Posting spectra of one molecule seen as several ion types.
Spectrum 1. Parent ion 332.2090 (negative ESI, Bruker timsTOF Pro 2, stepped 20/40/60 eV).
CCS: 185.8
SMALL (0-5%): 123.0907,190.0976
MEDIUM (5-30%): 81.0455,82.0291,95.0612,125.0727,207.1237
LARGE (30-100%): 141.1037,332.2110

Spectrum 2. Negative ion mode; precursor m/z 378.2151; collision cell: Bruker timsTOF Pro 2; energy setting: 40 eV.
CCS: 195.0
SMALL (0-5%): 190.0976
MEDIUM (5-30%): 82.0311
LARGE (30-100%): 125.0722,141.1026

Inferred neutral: 333.2163 from 332.2090 as [M-H]-; 333.2169 from 378.2151 as [M+HCOO]-
Q: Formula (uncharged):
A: C17H27N5O2
Q: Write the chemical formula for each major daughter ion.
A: from the [M+HCOO]- precursor, 141.1026 C7H13N2O-; 125.0722 C6H9N2O-; 82.0311 C4H4NO-
Q: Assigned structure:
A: O=C(NC1CCCCC1)NC1CCC(=O)N(C)C1c1ccnn1C
